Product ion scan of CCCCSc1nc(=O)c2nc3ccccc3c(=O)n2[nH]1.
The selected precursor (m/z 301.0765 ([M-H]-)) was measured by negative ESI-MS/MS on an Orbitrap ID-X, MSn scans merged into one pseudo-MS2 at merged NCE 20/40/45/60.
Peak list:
high, >30% | 213.0415 [C10H5N4O2-] 170.0358 145.0407
mid, 5-30% | 301.0760 [C14H13N4O2S-] 244.0058 [C10H4N4O2S-] 144.0329 116.0380 102.0349 71.9787 41.9984 [CNO-]
low, <5% | 202.0079 160.0278 117.0459 57.9756
